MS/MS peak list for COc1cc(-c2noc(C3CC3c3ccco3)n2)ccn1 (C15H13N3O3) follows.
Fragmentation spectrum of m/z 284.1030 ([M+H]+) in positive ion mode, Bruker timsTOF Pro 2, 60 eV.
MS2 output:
119.0245 100
151.0509 61
135.0558 31
103.0295 31
77.0387 29
136.0272 25
108.0321 20
91.0292 19
CCS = 170.3
